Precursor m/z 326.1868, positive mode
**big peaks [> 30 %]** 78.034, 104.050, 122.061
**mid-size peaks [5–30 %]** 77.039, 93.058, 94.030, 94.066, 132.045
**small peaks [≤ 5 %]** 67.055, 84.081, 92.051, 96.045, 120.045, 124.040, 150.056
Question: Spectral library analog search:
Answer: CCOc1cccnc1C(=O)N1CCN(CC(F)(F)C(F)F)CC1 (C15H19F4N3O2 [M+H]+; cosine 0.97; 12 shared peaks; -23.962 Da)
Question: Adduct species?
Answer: [M+H]+
Question: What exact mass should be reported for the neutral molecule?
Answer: 325.1790
Question: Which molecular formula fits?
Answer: C19H23N3O2
Question: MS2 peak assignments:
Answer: 132.045 C8H6NO+; 122.061 C7H8NO+; 104.050 C7H6N+; 94.066 C6H8N+; 94.030 C5H4NO+; 93.058 C6H7N+; 78.034 C5H4N+; 77.039 C6H5+
Question: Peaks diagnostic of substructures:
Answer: 77.039 = phenyl
Question: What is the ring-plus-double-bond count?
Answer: 10
Question: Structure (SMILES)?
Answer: CCOc1cccnc1C(=O)N1CCC(Nc2ccccc2)CC1
Question: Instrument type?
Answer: Bruker timsTOF Pro 2
Question: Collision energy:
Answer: 60 eV
Question: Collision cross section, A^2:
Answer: 176.4
